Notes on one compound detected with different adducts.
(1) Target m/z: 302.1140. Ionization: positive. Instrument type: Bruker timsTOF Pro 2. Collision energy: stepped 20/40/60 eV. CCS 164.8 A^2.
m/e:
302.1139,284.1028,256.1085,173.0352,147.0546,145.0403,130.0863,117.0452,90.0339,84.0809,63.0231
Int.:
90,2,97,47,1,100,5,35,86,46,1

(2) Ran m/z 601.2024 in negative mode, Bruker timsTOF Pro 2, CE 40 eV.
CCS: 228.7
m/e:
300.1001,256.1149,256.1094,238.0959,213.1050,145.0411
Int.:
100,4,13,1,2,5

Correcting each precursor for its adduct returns 301.1067 from 302.1140 as [M+H]+; 301.1048 from 601.2024 as [2M-H]-.
formula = C15H15N3O4
fragments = from the [M+H]+ precursor, 256.1085 C14H14N3O2+, 173.0352 C9H5N2O2+, 145.0403 C8H5N2O+, 90.0339 C6H4N+, 84.0809 C5H10N+
smiles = C1CCCC(C(=O)O)N1C(=O)c1n[nH]c(=O)c2ccccc12
